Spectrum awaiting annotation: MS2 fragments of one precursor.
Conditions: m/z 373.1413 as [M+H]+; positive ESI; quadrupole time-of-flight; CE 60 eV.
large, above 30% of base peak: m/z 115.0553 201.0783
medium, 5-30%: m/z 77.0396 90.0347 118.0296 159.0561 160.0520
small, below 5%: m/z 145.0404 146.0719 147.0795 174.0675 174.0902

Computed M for [M+H]+: 373.1413 - 1.0073 = 372.1340
For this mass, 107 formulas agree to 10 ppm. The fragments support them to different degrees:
C15H19F3N6S -1.0 ppm, 100%
C14H22Cl2N8 -1.1 ppm, 100%
C20H16N6O2 +1.5 ppm, 100%
C17H17FN6O3 -1.6 ppm, 100%
C12H17F5N6O2 +1.9 ppm, 100%
Equally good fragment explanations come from C20H16N6O2 and C14H22Cl2N8. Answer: C20H16N6O2, with +1.5 ppm error and RDBE 16.
Reading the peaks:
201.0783 C10H9N4O+, loss of C10H8N2O
146.0719 C8H8N3+, loss of C12H9N3O2
118.0296 C7H4NO+, loss of C13H13N5O
90.0347 C6H4N+, loss of C14H13N5O2
77.0396 C6H5+, loss of C14H12N6O2; phenyl
The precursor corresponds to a C20H16N6O2 species with structure Cn1cnnc1-c1cccc(NC(=O)c2ccc(=O)n(-c3ccccc3)n2)c1.
